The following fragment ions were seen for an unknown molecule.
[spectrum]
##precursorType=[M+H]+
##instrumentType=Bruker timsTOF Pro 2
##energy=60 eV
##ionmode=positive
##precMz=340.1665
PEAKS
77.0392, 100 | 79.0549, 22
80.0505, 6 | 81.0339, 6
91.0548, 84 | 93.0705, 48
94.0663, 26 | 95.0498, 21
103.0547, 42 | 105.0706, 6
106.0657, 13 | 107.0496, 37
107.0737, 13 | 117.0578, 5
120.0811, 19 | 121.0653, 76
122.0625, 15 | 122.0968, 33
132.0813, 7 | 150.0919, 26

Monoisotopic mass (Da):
339.1583
Formula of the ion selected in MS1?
C19H22N3O3+
What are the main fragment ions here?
121.0653 C8H9O+; 91.0548 C7H7+; 77.0392 C6H5+
Fragment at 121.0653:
C8H9O+
Assign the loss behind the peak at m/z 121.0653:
C11H13N3O2
Identify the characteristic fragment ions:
77.0392 = phenyl
Give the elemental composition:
C19H21N3O3
Sum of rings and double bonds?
11
Groups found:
methoxy; tertiary amine; benzene ring; furan
Which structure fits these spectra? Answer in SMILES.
COc1cc(-c2noc(CN3CCCc4occc4C3)n2)ccc1C
